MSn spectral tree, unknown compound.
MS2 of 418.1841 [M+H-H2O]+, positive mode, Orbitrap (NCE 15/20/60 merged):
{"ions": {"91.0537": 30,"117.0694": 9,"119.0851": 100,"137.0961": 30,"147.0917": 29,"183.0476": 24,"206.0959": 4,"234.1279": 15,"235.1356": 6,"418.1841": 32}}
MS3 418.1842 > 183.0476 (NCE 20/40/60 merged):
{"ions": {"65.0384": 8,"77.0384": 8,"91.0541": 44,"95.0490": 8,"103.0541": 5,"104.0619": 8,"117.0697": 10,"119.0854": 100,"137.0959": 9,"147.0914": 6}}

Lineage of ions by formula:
C26H28NO2S+ -(C17H17N)-> C9H11O2S+
Question: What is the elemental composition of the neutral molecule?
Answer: C26H29NO3S
Question: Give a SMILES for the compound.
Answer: Cc1cc(C)c(S(=O)(=O)N2CCCC2C(O)(c2ccccc2)c2ccccc2)c(C)c1
